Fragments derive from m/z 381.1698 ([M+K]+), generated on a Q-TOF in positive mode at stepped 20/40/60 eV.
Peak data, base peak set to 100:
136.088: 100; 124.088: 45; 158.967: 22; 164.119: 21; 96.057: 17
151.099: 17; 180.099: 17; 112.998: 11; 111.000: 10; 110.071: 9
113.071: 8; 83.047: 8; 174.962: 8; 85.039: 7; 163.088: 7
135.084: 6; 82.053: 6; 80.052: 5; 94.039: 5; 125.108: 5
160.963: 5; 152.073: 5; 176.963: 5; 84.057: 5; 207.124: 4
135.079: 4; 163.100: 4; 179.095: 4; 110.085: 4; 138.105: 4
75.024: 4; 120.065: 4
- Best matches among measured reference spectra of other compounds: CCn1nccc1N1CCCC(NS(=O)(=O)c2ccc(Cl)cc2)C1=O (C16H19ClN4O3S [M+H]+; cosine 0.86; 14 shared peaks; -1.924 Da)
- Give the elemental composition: C19H26N4O2
- What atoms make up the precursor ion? C19H26KN4O2+
- Major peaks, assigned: 151.099 C7H11N4+, 136.088 C7H10N3+, 124.088 C6H10N3+, 113.071 C5H9N2O+, 110.071 C5H8N3+, 96.057 C4H6N3+, 94.039 C4H4N3+, 82.053 C4H6N2+
- Neutral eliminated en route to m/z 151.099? C12H15KO2
- Identify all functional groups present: methoxy, urea, benzene ring, pyrazole
- Structure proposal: COCCc1cc(NC(=O)NCC2(C)Cc3ccccc3C2)n(C)n1
